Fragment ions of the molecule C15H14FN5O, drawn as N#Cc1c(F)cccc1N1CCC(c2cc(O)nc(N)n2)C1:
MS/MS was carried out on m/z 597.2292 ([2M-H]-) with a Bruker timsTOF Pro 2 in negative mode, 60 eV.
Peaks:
135.036 | 15% <C7H4FN2->
150.067 | 7% <C7H8N3O->
255.105 | 14% <C14H12FN4->
256.089 | 57% <C14H11FN3O->
298.110 | 100% <C15H13FN5O->
